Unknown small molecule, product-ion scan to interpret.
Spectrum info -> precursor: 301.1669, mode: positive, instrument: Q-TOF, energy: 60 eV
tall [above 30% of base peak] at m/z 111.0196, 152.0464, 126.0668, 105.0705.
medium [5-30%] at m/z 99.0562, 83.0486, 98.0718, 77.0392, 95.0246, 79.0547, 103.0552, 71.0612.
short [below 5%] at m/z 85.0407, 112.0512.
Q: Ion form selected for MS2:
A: [M+H]+
Q: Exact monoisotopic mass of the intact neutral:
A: 300.1586
Q: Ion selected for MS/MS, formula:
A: C16H21N4O2+
Q: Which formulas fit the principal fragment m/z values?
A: 152.0464 C6H6N3O2+; 126.0668 C5H8N3O+; 105.0705 C8H9+
Q: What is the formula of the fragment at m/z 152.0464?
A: C6H6N3O2+
Q: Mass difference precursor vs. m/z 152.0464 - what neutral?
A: C10H15N
Q: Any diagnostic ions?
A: 77.0392 = phenyl
Q: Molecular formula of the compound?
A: C16H20N4O2
Q: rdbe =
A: 9
Q: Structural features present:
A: methoxy; urea; benzene ring; pyrimidine
Q: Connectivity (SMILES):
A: COc1ncncc1NC(=O)NCC(C)c1cccc(C)c1
